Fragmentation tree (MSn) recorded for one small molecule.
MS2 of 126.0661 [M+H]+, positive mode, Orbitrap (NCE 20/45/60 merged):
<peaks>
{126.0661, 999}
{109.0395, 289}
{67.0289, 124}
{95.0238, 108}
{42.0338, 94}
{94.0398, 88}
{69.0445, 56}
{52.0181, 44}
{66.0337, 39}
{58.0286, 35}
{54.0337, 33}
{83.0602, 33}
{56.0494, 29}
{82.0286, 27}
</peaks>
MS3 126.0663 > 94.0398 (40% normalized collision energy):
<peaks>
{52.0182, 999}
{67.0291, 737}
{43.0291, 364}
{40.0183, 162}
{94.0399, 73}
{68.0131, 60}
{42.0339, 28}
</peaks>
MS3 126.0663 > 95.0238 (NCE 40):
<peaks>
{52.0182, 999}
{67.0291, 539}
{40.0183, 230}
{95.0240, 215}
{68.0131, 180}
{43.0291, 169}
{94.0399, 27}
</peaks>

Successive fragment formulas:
C5H8N3O+ -(CH4O)-> C4H4N3+
C5H8N3O+ -(CH5N)-> C4H3N2O+
- what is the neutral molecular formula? C5H7N3O
- Molecule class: Pyrimidines and pyrimidine derivatives
- Molecule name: 2-methoxypyrimidin-4-amine
- Structure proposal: COc1nccc(N)n1
